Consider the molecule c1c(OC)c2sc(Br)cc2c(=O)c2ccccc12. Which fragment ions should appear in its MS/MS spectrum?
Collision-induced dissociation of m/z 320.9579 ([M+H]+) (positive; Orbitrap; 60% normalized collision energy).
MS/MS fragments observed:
INTENSE | 199.021, 182.018, 171.026
MODERATE | 214.045, 184.034, 288.932, 277.940, 242.039, 185.042, 260.936
FAINT | 212.029, 213.037
